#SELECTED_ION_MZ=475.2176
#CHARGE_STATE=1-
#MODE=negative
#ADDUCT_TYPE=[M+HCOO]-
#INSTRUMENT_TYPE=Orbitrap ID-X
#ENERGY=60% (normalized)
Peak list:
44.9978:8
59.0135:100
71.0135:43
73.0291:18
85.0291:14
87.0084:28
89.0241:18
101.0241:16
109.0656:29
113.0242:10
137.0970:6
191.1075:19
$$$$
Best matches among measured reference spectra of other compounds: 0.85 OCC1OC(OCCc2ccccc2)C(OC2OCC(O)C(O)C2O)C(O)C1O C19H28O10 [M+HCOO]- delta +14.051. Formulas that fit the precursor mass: C21H34O9 (-2.1 ppm), C17H30N6O7 (+4.2 ppm), C12H28F2N10O5 (-4.2 ppm); 57 CHNOPSFCl formulas within 5 ppm. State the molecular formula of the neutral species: C21H34O9. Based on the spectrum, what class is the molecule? Prenol lipids / Terpene glycosides. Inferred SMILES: C1(O)C(CO)OC(OC2CC(C)C3CC(=O)C(C)=C3CC2(O)C(C)(C)O)C(O)C1O. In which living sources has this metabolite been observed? Gardenia jasminoides.
